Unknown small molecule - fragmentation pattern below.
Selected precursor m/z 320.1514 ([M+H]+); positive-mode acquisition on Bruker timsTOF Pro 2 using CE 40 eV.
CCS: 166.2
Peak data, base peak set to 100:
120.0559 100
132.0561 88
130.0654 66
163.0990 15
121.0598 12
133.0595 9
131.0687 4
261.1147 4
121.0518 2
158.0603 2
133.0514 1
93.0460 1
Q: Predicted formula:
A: C18H17N5O
Q: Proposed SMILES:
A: c1(CN(C)C(=O)Cc2c[nH]c3ccccc23)nnc2ccccn12
